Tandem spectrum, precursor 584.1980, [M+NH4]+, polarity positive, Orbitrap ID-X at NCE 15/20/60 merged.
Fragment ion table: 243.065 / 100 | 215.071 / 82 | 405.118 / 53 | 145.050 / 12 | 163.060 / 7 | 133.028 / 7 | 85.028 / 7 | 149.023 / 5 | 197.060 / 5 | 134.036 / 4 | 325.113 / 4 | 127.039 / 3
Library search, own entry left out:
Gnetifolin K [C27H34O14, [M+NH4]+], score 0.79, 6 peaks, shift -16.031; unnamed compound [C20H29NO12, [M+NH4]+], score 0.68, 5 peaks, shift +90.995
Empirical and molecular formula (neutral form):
C26H30O14
What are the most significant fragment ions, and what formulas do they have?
405.118 C20H21O9+; 243.065 C14H11O4+; 215.071 C13H11O3+; 163.060 C6H11O5+; 145.050 C6H9O4+
Assigned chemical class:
2-arylbenzofuran flavonoids
npclassifier:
Shikimates and Phenylpropanoids; Isoflavonoids; 2-arylbenzofurans
What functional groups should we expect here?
phenol, alcohol, glycoside, benzene ring, furan
Can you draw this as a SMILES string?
OCC1OC(Oc2cc(O)cc(-c3cc4ccc(OC5OC(CO)C(O)C(O)C5O)cc4o3)c2)C(O)C(O)C1O
Title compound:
Mulberroside F
Family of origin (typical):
Moraceae
